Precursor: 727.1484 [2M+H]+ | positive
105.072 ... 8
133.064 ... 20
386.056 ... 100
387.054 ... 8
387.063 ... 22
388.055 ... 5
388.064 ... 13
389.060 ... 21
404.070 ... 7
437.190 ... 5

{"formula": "C18H18ClNO3S", "fragments": "133.064 C9H9O+", "smiles": "Cc1cc(C)cc(C(=O)N(C)C2CS(=O)(=O)c3ccc(Cl)cc32)c1", "instrument": "Bruker timsTOF Pro 2", "collision_energy": "60 eV", "ccs": "249.5"}
